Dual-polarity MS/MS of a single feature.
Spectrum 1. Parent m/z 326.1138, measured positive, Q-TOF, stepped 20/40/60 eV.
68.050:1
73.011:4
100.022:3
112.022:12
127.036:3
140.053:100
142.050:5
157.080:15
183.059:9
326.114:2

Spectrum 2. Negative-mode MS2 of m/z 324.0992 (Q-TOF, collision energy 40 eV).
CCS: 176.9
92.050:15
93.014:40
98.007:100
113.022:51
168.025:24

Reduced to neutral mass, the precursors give 325.1065 from 326.1138 as [M+H]+; 325.1065 from 324.0992 as [M-H]-.
From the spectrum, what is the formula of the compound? C15H17F2N3OS. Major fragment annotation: from the [M+H]+ precursor, 183.059 C8H11N2OS+, 157.080 C7H13N2S+, 140.053 C7H10NS+, 112.022 C5H6NS+. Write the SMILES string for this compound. CCC(NC(=O)NCc1cc(F)cc(F)c1)c1nc(C)cs1.
